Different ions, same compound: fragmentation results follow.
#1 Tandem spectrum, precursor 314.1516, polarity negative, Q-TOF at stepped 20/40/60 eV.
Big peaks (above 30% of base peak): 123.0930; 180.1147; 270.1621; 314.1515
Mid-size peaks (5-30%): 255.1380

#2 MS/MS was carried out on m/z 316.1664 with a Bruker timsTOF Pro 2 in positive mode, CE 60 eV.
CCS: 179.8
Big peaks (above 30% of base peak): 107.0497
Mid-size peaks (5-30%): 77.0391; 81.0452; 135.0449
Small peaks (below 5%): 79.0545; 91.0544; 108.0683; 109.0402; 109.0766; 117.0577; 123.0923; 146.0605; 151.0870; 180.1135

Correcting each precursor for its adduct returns 315.1589 from 314.1516 as [M-H]-, 315.1591 from 316.1664 as [M+H]+.
FORMULA	C17H21N3O3
FRAGMENTS	from the [M+H]+ precursor, 135.0449 C8H7O2+; 107.0497 C7H7O+; 81.0452 C4H5N2+; 79.0545 C6H7+; 77.0391 C6H5+
SMILES	C(C)(C)c1cc(C(=O)N(C)Cc2ccc(C(=O)O)cc2)n(C)n1
NAME	4-({N-methyl-1-[1-methyl-3-(propan-2-yl)-1H-pyrazol-5-yl]formamido}methyl)benzoic acid
